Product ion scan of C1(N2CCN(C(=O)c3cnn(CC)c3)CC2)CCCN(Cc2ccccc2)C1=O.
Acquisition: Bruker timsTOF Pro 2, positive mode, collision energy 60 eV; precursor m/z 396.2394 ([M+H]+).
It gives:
95.025, 100 (C4H3N2O+); 123.056, 71 (C6H7N2O+); 91.055, 19 (C7H7+); 192.114, 4 (C10H14N3O+); 84.069, 3 (C4H8N2+)
Ion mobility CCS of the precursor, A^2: 206.8
